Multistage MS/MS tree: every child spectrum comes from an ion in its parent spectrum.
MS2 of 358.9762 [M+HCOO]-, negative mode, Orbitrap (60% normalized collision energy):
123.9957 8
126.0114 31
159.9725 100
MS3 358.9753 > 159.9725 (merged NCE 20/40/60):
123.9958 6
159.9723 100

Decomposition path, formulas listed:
C14H10Cl3N2O3- -(C8H6ClNO3)-> C6H4Cl2N-
- Molecular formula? C13H9Cl3N2O
- Identify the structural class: Halobenzenes
- Identify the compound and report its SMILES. O=C(Nc1ccc(Cl)cc1)Nc1ccc(Cl)c(Cl)c1
- Chemical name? Triclocarban
